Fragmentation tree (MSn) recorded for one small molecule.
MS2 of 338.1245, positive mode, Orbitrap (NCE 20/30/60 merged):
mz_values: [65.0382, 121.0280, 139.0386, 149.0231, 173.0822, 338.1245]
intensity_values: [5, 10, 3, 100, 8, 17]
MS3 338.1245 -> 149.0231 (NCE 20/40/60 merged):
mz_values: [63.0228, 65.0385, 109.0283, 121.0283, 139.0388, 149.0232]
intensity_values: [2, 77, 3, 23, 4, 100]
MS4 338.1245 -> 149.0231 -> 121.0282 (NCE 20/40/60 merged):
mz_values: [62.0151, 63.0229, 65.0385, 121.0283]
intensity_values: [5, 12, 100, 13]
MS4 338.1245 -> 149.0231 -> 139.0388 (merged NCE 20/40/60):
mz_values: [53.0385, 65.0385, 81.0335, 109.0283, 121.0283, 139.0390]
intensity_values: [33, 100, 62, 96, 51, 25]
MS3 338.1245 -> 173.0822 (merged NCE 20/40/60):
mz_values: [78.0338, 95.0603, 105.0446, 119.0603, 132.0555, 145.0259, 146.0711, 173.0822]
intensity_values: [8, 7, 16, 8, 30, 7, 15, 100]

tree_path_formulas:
C17H16N5O3+ -(C9H11N5)-> C8H5O3+ -(CO)-> C7H5O2+
C17H16N5O3+ -(C8H7NO3)-> C9H9N4+
Which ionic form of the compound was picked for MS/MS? [M+H]+
What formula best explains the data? C17H15N5O3
What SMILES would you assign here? Cn1cc(-c2nccnc2CNC(=O)c2ccc3c(c2)OCO3)cn1
